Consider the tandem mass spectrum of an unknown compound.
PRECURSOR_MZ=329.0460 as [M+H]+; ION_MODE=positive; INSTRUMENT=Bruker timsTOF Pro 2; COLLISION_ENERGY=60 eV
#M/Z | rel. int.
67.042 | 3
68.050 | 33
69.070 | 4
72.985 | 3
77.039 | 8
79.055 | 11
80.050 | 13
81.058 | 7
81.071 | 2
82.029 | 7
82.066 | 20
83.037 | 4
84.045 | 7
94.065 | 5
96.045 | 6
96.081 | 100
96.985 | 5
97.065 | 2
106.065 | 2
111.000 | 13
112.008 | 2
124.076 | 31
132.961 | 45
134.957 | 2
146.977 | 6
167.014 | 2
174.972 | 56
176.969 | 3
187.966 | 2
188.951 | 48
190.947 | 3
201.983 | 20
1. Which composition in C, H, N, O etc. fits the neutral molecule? C14H14Cl2N2O3
2. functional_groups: amide; lactam; phenol; benzene ring; aryl chloride
3. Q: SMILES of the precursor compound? O=C(NC1CC(=O)N(C2CC2)C1)c1c(O)cc(Cl)cc1Cl
